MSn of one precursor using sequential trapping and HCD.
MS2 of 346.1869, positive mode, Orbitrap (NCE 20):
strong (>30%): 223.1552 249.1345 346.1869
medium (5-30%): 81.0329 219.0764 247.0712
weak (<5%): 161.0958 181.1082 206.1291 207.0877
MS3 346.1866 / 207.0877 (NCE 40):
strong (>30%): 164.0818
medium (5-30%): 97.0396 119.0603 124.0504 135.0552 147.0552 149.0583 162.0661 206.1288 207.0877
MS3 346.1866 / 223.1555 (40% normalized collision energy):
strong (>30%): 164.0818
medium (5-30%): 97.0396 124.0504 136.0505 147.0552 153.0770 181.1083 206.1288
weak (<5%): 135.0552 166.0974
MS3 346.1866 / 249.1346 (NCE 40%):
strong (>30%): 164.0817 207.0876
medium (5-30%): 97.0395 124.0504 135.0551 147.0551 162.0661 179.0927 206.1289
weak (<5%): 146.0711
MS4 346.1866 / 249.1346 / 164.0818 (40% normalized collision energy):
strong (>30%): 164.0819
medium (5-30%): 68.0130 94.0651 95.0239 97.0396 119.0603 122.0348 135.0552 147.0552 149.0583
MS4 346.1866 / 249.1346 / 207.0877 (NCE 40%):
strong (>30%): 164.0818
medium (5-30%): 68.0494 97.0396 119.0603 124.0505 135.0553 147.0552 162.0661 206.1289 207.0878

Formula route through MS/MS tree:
C17H24N5O3+, minus C8H13NO gives C9H11N4O2+
C17H24N5O3+, minus C6H5NO2 gives C11H19N4O+
C17H24N5O3+, minus C5H7NO gives C12H17N4O2+, minus C4H7NO gives C8H10N3O+
C17H24N5O3+, minus C5H7NO gives C12H17N4O2+, minus C3H6 gives C9H11N4O2+
Adduct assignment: [M+H]+. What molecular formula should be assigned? C17H23N5O3. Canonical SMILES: CCCOc1nccnc1N1CCC(NC(=O)NCc2ccco2)C1. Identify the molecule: 1-[(FURAN-2-YL)METHYL]-3-[1-(3-PROPOXYPYRAZIN-2-YL)PYRROLIDIN-3-YL]UREA.
